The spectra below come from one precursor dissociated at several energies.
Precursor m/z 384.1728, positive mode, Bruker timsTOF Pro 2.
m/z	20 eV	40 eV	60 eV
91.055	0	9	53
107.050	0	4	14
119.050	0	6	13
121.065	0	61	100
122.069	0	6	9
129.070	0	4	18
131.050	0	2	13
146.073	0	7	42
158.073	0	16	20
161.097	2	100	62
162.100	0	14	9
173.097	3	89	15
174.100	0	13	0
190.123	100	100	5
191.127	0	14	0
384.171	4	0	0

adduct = [M+H]+
fragments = 161.097 C11H13O+; 131.050 C9H7O+; 129.070 C10H9+; 121.065 C8H9O+; 119.050 C8H7O+; 107.050 C7H7O+; 91.055 C7H7+
formula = C21H22FN3O3
smiles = COc1cccc(C2CCCN2Cc2nc(COc3ccc(F)cc3)no2)c1
name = 3-[(4-fluorophenoxy)methyl]-5-{[2-(3-methoxyphenyl)pyrrolidin-1-yl]methyl}-1,2,4-oxadiazole
